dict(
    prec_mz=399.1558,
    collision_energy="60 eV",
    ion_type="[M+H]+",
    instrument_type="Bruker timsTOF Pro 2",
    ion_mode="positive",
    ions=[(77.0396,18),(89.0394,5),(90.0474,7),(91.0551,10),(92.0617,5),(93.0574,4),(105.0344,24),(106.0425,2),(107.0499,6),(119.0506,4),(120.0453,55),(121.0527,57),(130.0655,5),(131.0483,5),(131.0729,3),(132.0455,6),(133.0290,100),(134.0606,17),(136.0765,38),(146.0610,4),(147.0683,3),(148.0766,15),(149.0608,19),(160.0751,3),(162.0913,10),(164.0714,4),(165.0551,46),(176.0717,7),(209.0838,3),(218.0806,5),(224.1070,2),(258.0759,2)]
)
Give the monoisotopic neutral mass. 398.1478. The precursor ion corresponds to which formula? C21H23N2O6+. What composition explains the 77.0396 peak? C6H5+. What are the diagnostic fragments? 105.0344 = benzoyl, 91.0551 = benzyl/tropylium, 77.0396 = phenyl. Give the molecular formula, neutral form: C21H22N2O6. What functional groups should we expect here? carboxylic acid, amide, lactam, methoxy, benzene ring. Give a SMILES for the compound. COc1ccc(CNC(=O)C2CC(=O)N(c3ccccc3OC)C2)cc1C(=O)O.
